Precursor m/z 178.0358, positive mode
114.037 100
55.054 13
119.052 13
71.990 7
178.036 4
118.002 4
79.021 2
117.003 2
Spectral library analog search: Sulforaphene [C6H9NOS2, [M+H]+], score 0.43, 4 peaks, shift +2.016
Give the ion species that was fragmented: [M+H]+
What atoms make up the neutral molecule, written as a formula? C6H11NOS2
What's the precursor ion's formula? C6H12NOS2+
Fragment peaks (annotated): 119.052 C5H11OS+, 114.037 C5H8NS+, 71.990 C2H2NS+, 55.054 C4H7+
In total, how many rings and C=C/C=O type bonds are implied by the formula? 2
Suggested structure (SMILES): C[S+]([O-])CCCCN=C=S
Identified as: 4-Methylsulfinylbutyl isothiocyanate
Taxonomic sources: Brassica oleracea, Raphanus sativus and others
MS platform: Orbitrap ID-X
Which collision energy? NCE 15
